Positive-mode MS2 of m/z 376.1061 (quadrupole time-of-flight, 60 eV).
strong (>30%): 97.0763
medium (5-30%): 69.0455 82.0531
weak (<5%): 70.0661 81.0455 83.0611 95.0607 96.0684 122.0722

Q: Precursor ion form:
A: [M+H]+
Q: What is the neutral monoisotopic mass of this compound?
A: 375.0977
Q: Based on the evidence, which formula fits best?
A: C14H16F3N5O2S
Q: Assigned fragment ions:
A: 97.0763 C5H9N2+; 83.0611 C4H7N2+; 82.0531 C4H6N2+; 69.0455 C3H5N2+
Q: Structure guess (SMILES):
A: CN1CCN(S(=O)(=O)c2ccc(C(F)(F)F)nc2)CC1c1ncc[nH]1
